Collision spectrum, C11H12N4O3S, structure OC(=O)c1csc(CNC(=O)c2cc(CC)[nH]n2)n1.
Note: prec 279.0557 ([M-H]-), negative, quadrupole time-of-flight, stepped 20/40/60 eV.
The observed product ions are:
105.033 23
106.040 21
113.019 999
175.100 138
194.042 48
235.063 121
CCS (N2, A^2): 165.0
